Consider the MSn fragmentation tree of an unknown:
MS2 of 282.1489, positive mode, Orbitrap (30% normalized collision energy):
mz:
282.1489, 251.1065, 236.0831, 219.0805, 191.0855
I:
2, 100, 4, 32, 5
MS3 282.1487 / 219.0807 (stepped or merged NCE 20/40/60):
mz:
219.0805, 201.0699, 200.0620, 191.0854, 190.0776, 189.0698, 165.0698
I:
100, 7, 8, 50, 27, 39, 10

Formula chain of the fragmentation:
C18H20NO2+, minus C2H9NO gives C16H11O+
Question: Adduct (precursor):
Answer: [M+H]+
Question: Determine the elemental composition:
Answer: C18H19NO2
Question: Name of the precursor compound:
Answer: (-)-Lirinidine
Question: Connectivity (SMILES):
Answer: COc1cc2c3c(c1O)-c1ccccc1CC3N(C)CC2
Question: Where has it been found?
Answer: Liriodendron tulipifera, Annona purpurea, Nelumbo nucifera, Annona squamosa
